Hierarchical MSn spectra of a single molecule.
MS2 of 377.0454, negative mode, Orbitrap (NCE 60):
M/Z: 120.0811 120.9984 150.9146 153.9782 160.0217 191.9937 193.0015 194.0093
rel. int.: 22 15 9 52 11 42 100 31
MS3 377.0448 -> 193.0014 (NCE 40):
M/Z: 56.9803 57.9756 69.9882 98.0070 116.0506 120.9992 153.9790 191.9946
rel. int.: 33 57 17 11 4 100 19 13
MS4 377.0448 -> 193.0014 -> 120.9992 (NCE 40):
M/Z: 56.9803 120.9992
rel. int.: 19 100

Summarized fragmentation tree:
C17H17N2O2S3- -(C8H10NO2S)-> C9H7NS2- -(C3H4S)-> C6H3NS-
- Which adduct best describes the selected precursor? [M-H]-
- What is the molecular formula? C17H18N2O2S3
- Inferred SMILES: CCc1ccccc1NS(=O)(=O)c1cc(-c2nc(C)cs2)sc1C
